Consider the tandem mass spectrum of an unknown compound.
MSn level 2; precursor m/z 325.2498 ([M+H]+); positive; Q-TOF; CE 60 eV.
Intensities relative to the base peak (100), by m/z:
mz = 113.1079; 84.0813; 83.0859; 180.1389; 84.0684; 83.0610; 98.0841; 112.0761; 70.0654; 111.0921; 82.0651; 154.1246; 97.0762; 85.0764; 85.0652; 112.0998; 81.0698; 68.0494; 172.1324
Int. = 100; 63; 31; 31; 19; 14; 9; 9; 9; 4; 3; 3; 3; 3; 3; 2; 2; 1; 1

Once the [M+H]+ adduct is accounted for, M = 325.2498 - 1.0073 = 324.2425 Da.
Mass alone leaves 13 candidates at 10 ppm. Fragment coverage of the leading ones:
C11H32N8OS +1.7 ppm, 77%
C18H32N2O3 +3.8 ppm, 99%
C16H29FN6 -3.9 ppm, 85%
C18H32N2O3 accounts for the largest share of fragment intensity and is selected (+3.8 ppm, RDBE 4).
Major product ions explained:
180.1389 C11H18NO+, loss of C7H15NO2
113.1079 C6H13N2+, loss of C12H20O3
112.0761 C6H10NO+, loss of C12H23NO2
98.0841 C5H10N2+, loss of C13H23O3
84.0813 C5H10N+, loss of C13H23NO3
84.0684 C4H8N2+, loss of C14H25O3
83.0859 C6H11+, loss of C12H22N2O3
83.0610 C4H7N2+, loss of C14H26O3
70.0654 C4H8N+, loss of C14H25NO3
In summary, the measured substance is O=C(CC1CCCC1)N1CCN(CCOCC2CCCO2)CC1, of composition C18H32N2O3.
